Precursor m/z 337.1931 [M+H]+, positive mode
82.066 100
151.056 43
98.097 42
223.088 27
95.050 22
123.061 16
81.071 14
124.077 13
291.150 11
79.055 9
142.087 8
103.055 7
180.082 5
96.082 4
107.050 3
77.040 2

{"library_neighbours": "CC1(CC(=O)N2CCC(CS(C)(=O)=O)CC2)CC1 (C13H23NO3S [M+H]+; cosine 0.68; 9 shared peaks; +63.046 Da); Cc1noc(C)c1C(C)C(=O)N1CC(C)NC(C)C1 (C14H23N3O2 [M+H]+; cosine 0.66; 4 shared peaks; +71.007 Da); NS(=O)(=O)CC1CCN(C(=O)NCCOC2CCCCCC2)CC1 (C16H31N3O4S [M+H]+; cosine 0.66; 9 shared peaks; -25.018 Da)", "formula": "C18H25FN2O3", "fragments": "151.056 C9H8FO+; 98.097 C6H12N+; 82.066 C5H8N+", "smiles": "O=C(NC1COc2ccc(F)cc2C1)N1CCC(C)(OCC)CC1", "instrument": "Bruker timsTOF Pro 2", "collision_energy": "40 eV", "ccs": "182.9"}
